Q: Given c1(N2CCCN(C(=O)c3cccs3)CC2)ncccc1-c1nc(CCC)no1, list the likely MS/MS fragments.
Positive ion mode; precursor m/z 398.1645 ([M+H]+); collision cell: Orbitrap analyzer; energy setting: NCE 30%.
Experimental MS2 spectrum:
big peaks (above 30% of base peak): 110.9898 [C5H3OS+] 168.0479 [C8H10NOS+] 398.1651 [C20H24N5O2S+]. mid-size peaks (5-30%): 154.0321 [C7H8NOS+] 159.0552 [C9H7N2O+] 161.0710 222.1063 243.1243 [C13H15N4O+] 245.1400 [C13H17N4O+] 314.1619 [C16H20N5O2+]. small peaks (below 5%): 194.0635 [C10H12NOS+] 231.1243 [C12H15N4O+].
